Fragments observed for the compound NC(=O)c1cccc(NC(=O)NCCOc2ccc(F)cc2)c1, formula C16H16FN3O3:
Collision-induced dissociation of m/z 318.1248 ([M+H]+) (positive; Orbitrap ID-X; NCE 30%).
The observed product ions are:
large (above 30% of base peak): m/z 44.0493 156.0816
medium (5-30%): m/z 146.0234 189.0657 206.0924 301.0985
small (below 5%): m/z 161.0706 163.0500
